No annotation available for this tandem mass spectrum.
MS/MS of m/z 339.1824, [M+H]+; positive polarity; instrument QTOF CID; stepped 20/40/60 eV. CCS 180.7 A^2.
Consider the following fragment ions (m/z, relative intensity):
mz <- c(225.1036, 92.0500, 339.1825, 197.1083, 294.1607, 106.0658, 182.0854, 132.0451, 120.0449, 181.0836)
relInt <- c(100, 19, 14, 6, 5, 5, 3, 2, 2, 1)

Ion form [M+H]+; neutral M computed as 339.1824 - 1.0073 = 338.1751.
Within 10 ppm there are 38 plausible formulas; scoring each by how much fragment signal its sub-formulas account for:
C19H22N4O2 +2.5 ppm, 99%
C9H20F2N10O2 +3.7 ppm, 96%
C12H19FN10O +7.1 ppm, 100%
C14H20F2N8 -8.2 ppm, 97%
C12H19FN10O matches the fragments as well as C19H22N4O2; still, the formula is C19H22N4O2 (+2.5 ppm, RDBE 11).
Going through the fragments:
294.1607 C18H20N3O+, loss of formamide (or NH3 + CO) (CH3NO)
225.1036 C14H13N2O+, loss of C5H10N2O
197.1083 C13H13N2+, loss of C6H10N2O2
182.0854 C12H10N2+, loss of C7H13N2O2
106.0658 C7H8N+, loss of C12H15N3O2
92.0500 C6H6N+, loss of C13H17N3O2
Identity: N-{2-[(2-carbamoylpyrrolidin-1-yl)methyl]phenyl}-6-methylpyridine-2-carboxamide, C19H22N4O2, structure Cc1cccc(C(=O)Nc2ccccc2CN2CCCC2C(N)=O)n1.
